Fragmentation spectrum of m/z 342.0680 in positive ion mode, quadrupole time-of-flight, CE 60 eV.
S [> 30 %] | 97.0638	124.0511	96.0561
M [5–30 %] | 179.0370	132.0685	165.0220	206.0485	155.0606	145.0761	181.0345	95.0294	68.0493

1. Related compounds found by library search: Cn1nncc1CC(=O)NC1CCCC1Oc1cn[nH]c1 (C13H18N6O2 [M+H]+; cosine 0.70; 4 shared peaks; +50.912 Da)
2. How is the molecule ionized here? [M+H]+
3. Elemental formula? C14H16ClN3O3S
4. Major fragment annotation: 206.0485 C10H9ClN3+, 179.0370 C9H8ClN2+, 155.0606 C10H7N2+, 124.0511 C5H6N3O+, 96.0561 C4H6N3+
5. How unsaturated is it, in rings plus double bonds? 8
6. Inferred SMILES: CCS(=O)(=O)CC(=O)Nc1cc(C)nn1-c1cccc(Cl)c1
7. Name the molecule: N-[1-(3-chlorophenyl)-3-methyl-1H-pyrazol-5-yl]-2-(ethanesulfonyl)acetamide
